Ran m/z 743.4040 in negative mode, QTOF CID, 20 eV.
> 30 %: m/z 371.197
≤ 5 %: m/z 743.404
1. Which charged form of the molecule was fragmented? [2M-H]-
2. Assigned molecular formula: C21H28N2O4
3. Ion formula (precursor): C42H55N4O8-
4. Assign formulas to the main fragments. 371.197 C21H27N2O4-
